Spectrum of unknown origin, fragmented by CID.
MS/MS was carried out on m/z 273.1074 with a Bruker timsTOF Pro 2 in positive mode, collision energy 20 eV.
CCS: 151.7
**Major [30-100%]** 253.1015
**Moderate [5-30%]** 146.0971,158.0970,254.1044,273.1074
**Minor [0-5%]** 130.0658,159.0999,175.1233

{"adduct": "[M+H]+", "formula": "C12H17FN2O2S", "smiles": "CS(=O)(=O)N1CCC(F)(Cc2ccccn2)CC1"}
